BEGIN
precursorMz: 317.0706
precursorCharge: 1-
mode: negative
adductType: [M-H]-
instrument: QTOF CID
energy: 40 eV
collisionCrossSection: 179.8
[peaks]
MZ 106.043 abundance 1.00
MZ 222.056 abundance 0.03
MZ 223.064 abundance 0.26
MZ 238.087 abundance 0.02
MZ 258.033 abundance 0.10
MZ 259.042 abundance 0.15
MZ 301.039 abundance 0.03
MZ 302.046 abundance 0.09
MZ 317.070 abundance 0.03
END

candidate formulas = C16H15ClN2O3 (+2.4 ppm), C13H15FO8 (+8.7 ppm), C8H16F2N4O5S (-9.7 ppm); 76 CHNOPSFCl formulas within 10 ppm
formula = C16H15ClN2O3
groups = amide, methoxy, benzene ring, aryl chloride
smiles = COc1cc(C(=O)Nc2ccc(Cl)c(C(N)=O)c2)ccc1C
name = N-(3-carbamoyl-4-chlorophenyl)-3-methoxy-4-methylbenzamide
